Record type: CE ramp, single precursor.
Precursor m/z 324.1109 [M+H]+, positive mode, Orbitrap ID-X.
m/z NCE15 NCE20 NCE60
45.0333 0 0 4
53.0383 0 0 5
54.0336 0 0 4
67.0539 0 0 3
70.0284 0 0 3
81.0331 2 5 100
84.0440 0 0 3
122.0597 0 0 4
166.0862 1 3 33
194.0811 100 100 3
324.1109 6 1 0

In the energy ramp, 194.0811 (C10H12NO3+) starts as the base peak and 81.0331 (C5H5O+) ends as it.
{"fragments": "194.0811 C10H12NO3+, 166.0862 C9H12NO2+, 81.0331 C5H5O+", "formula": "C15H18ClN3O3", "smiles": "Cc1nn(Cc2ccc(C(=O)N3CCOCC3)o2)c(C)c1Cl"}
